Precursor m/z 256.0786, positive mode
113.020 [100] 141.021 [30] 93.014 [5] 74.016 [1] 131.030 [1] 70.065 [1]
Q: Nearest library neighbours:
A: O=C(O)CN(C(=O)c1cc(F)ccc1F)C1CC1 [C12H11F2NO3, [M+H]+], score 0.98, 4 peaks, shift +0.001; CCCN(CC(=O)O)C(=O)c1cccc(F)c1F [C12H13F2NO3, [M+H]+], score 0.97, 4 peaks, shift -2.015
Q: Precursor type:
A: [M+H]+
Q: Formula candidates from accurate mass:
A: C7H17N3O3S2 (+0.7 ppm), C12H11F2NO3 (+2.4 ppm), C8H18NO4PS (+7.5 ppm); 17 CHNOPSFCl formulas within 10 ppm
Q: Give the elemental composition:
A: C12H11F2NO3
Q: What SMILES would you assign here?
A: O=C(O)C1CCCN1C(=O)c1ccc(F)c(F)c1
Q: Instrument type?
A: Bruker timsTOF Pro 2
Q: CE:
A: 60 eV
Q: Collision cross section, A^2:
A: 150.8
